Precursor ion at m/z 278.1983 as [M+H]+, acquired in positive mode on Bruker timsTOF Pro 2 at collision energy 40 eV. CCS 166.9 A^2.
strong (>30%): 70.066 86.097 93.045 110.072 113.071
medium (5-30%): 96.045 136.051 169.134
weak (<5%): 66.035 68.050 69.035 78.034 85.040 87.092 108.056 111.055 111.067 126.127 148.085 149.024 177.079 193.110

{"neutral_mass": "277.1903", "precursor_ion": "C14H24N5O+", "fragments": "169.134 C9H17N2O+, 136.051 C6H6N3O+, 113.071 C5H9N2O+, 110.072 C5H8N3+, 96.045 C5H6NO+, 93.045 C5H5N2+, 86.097 C5H12N+, 70.066 C4H8N+", "formula": "C14H23N5O", "rdbe": "6", "groups": "tertiary amine; urea", "smiles": "CC(C)(C)N1CCC1CNC(=O)NCc1cnccn1", "name": "3-[(1-tert-butylazetidin-2-yl)methyl]-1-[(pyrazin-2-yl)methyl]urea"}
